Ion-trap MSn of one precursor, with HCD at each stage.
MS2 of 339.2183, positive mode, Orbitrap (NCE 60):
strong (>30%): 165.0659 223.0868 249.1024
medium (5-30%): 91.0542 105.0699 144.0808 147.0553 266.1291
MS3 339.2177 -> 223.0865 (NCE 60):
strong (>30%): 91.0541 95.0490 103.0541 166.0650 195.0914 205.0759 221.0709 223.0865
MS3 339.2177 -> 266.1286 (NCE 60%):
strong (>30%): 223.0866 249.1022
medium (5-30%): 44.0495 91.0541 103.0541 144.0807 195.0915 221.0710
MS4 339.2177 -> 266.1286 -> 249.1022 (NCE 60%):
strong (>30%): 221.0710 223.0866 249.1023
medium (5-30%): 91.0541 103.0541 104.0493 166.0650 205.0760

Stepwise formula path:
C20H27N4O+ -(C6H16N2)-> C14H11N2O+
C20H27N4O+ -(C4H11N)-> C16H16N3O+ -(H3N)-> C16H13N2O+
ADDUCT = [M+H]+
FORMULA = C20H26N4O
NAME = N,N-DIETHYL-2-(3-PHENYLPIPERAZIN-1-YL)PYRIDINE-3-CARBOXAMIDE
SMILES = CCN(CC)C(=O)c1cccnc1N1CCNC(c2ccccc2)C1
